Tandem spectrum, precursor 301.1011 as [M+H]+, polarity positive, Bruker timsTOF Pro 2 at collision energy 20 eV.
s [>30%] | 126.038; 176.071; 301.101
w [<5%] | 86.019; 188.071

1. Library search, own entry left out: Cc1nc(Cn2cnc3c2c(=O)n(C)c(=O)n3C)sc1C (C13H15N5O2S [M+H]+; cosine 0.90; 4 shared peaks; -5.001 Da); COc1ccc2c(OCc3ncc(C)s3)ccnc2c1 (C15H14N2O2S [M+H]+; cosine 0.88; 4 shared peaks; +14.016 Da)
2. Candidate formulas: C11H19F3N2S2 (-1.2 ppm), C16H16N2O2S (+1.9 ppm), C8H12F4N6O2 (-6.5 ppm), C9H19ClFN4O2P (+6.7 ppm), C13H20N2O2S2 (-9.3 ppm); 48 CHNOPSFCl formulas within 10 ppm
3. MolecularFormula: C16H16N2O2S
4. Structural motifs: methoxy; benzene ring; pyridine; thiazole
5. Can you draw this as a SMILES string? COc1ccc2c(OCc3nc(C)c(C)s3)ccnc2c1
